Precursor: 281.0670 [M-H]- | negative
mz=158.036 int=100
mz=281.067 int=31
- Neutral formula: C14H10N4O3
- Major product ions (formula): 158.036 C8H4N3O-
- Class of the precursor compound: Benzimidazoles
- Give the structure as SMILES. O=C(Nc1nc2ccccc2[nH]1)c1cccc([N+](=O)[O-])c1
- Instrument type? Orbitrap ID-X
- Collision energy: 30% (normalized)
